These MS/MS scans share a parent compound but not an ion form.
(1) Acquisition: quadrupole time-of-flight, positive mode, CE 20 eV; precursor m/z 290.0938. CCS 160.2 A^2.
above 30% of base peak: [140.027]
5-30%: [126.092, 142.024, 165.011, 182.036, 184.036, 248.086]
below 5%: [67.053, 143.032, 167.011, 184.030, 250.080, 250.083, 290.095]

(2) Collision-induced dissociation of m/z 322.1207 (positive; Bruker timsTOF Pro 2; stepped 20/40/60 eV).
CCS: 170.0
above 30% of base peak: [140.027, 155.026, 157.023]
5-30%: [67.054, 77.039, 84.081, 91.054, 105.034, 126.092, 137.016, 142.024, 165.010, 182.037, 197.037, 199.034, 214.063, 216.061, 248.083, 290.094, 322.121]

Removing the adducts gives 321.1127 from 290.0938 as [M+H-CH3OH]+; 321.1134 from 322.1207 as [M+H]+.
FORMULA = C17H20ClNO3
FRAGMENTS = from the [M+H]+ precursor, 214.063 C10H13ClNO2+; 155.026 C8H8ClO+; 140.027 C7H7ClN+; 126.092 C7H12NO+; 67.054 C5H7+
SMILES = c1cccc(Cl)c1C(CC(=O)OC)NC(=O)CC1C=CCC1
NAME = methyl 3-(2-chlorophenyl)-3-[2-(cyclopent-2-en-1-yl)acetamido]propanoate
